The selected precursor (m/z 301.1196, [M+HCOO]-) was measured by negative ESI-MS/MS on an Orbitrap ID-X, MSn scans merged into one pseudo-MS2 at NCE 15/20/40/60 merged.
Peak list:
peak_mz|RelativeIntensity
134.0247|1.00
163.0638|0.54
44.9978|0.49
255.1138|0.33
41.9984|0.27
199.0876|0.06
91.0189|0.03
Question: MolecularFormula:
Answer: C15H16N2O2
Question: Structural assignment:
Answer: CCC(=O)Nc1cccc(OCc2cccnc2)c1
